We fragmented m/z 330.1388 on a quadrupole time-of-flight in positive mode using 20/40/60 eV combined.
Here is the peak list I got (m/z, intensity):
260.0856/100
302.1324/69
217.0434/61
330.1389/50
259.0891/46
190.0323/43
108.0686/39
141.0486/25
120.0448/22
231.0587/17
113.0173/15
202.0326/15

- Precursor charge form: [M+H]+
- What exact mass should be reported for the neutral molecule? 329.1310
- Which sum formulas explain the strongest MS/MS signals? 202.0326 C11H8NOS+
- what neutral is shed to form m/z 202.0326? C5H12N4
- Which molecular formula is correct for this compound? C16H19N5OS
- Please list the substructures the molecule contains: primary amine, benzene ring, thiazole
- Compound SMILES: CC(C)Oc1ccc(-c2nc(-c3cn(CCN)nn3)cs2)cc1
- Structure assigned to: 2-(4-{2-[4-(propan-2-yloxy)phenyl]-1,3-thiazol-4-yl}-1H-1,2,3-triazol-1-yl)ethan-1-amine
